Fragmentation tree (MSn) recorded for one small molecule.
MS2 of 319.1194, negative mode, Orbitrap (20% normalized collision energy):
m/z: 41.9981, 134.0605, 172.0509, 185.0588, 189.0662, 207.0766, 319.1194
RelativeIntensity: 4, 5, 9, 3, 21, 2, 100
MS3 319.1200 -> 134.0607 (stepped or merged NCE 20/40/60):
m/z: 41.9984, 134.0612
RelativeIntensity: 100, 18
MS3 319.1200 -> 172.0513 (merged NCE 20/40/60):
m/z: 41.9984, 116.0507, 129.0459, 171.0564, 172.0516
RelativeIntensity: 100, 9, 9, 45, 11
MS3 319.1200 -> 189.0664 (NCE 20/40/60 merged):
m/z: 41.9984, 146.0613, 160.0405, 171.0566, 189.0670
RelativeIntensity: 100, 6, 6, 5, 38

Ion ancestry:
C18H15N4O2- -(C10H7N3O)-> C8H8NO-
C18H15N4O2- -(C9H9NO)-> C9H6N3O-
C18H15N4O2- -(C8H6N2)-> C10H9N2O2-
{"adduct": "[M-H]-", "formula": "C18H16N4O2", "smiles": "NC(=O)c1cccc(CCNC(=O)c2ccc3nccnc3c2)c1", "name": "N-[2-(3-carbamoylphenyl)ethyl]quinoxaline-6-carboxamide"}
